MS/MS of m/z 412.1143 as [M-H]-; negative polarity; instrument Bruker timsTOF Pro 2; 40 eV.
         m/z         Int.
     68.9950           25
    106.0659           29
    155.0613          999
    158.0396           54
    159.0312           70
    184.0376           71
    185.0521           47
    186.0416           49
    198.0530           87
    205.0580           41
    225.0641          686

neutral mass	413.1212
precursor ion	C19H13F3N7O-
fragments	225.0641 C11H8F3N2-; 186.0416 C8H4N5O-; 155.0613 C10H7N2-
formula	C19H14F3N7O
rdbe	15
groups	amide; benzene ring; pyridine; pyrazole; trifluoromethyl
smiles	Cc1ccccc1-n1ncc(C(=O)Nc2ccc(-n3cncn3)nc2)c1C(F)(F)F
